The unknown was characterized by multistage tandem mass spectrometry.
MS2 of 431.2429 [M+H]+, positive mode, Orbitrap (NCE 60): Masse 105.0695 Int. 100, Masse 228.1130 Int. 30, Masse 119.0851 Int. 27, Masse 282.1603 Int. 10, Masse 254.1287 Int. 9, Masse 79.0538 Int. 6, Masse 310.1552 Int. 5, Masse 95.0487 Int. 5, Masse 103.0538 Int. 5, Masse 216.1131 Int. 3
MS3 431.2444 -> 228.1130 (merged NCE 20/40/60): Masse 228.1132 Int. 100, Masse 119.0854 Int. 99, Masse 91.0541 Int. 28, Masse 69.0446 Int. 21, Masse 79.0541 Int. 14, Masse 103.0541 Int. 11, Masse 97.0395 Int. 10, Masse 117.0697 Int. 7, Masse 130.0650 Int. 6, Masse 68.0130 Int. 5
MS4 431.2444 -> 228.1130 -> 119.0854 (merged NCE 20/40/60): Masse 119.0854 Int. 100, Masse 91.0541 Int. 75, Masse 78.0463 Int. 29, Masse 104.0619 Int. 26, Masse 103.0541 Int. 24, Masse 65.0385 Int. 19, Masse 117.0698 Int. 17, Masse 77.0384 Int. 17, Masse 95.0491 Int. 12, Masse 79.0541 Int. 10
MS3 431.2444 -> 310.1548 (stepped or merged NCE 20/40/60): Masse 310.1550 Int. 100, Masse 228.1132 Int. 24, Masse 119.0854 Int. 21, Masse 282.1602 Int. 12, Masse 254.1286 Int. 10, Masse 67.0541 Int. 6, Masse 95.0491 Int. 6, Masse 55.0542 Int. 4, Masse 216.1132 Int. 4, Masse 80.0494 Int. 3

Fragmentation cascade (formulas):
C26H31N4O2+ -(C13H17NO)-> C13H14N3O+
C26H31N4O2+ -(C8H11N)-> C18H20N3O2+
Formula	C26H30N4O2
Smiles	CCc1ccc(Oc2nccnc2N2CCC(C(=O)NC(C)c3ccccc3)CC2)cc1
